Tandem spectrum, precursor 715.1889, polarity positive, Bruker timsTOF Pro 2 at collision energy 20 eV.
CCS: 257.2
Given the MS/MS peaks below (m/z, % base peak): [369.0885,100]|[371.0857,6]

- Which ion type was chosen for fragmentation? [2M+Na]+
- Exact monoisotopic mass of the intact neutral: 346.0987
- What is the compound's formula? C17H18N2O4S
- Identify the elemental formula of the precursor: C34H36N4NaO8S2+
